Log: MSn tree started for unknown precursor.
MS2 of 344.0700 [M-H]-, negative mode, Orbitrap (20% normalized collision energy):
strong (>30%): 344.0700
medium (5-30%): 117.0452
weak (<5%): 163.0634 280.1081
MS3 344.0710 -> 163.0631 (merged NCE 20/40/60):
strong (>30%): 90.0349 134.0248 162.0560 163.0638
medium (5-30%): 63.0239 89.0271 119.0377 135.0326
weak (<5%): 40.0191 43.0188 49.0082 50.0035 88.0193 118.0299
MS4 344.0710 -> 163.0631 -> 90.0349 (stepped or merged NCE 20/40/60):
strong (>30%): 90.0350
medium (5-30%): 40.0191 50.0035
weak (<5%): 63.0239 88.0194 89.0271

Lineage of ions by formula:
C16H14N3O4S- -(C7H5N2O2S)-> C9H9NO2- -(C3H5O2)-> C6H4N-
Determine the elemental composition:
C16H15N3O4S
Proposed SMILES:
CCOC(=O)c1ccc(NS(=O)(=O)c2c[nH]c3ncccc23)cc1
